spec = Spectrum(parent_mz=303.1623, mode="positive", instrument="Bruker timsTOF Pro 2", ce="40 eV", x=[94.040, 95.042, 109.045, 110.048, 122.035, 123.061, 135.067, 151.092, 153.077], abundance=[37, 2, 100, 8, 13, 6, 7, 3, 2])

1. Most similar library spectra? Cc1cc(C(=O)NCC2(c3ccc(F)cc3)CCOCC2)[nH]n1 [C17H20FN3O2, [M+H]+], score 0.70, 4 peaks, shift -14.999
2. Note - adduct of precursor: [M+H]+
3. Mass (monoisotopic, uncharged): 302.1543
4. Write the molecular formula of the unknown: C16H19FN4O
5. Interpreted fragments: 122.035 C5H4N3O+, 109.045 C7H6F+, 94.040 C4H4N3+
6. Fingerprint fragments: 109.045 = fluorobenzyl
7. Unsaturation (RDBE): 9
8. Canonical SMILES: c1cc(F)ccc1C(C(C)C)N(C)C(=O)c1nccnc1N
